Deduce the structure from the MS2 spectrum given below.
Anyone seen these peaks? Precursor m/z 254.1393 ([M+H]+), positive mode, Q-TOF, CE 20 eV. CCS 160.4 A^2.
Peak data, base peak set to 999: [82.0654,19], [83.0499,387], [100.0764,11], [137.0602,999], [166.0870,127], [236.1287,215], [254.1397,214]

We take [M+H]+, so the intact neutral weighs 254.1393 - 1.0073 = 253.1320 Da.
9 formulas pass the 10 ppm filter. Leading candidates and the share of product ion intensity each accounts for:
C13H19NO4 +2.4 ppm, 78%
C8H20ClN5O2 +5.8 ppm, 20%
C7H20N5O3P +6.5 ppm, 66%
Most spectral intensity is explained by C13H19NO4; it sits at +2.4 ppm with RDBE 5.
Here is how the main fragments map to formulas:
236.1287 C13H18NO3+, loss of water (H2O)
166.0870 C9H12NO2+, loss of C4H8O2
137.0602 C8H9O2+, loss of C5H11NO2
83.0499 C5H7O+, loss of C8H13NO3
Substructure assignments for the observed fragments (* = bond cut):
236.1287 *C1(CNC(=O)c2cc(C)c(CC)o2)CCOC1
166.0870 *CNC(=O)c1cc(C)c(CC)o1
137.0602 *C(=O)c1cc(C)c(CC)o1
83.0499 *CC1(*)CCOC1
Final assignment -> 5-ethyl-N-[(3-hydroxyoxolan-3-yl)methyl]-4-methylfuran-2-carboxamide, C13H19NO4, CCc1oc(C(=O)NCC2(O)CCOC2)cc1C
